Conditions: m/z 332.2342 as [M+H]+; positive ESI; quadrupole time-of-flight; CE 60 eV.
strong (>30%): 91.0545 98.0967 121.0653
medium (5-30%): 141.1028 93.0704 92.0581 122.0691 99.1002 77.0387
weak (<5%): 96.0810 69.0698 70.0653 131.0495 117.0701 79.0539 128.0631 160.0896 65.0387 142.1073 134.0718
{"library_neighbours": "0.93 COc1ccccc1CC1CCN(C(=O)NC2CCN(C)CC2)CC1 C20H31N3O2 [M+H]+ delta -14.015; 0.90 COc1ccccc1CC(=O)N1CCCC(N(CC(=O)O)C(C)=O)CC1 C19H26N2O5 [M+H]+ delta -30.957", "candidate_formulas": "C16H30FN3O3 (-0.6 ppm), C19H29N3O2 (+2.9 ppm), C14H30ClN7 (+5.4 ppm); 13 CHNOPSFCl formulas within 10 ppm", "formula": "C19H29N3O2", "precursor_ion": "C19H30N3O2+", "fragments": "121.0653 C8H9O+; 98.0967 C6H12N+; 91.0545 C7H7+", "diagnostic_ions": "77.0387 = phenyl", "name": "3-{[1-(2-methoxyphenyl)cyclobutyl]methyl}-1-[(piperidin-4-yl)methyl]urea", "smiles": "COc1ccccc1C1(CNC(=O)NCC2CCNCC2)CCC1"}
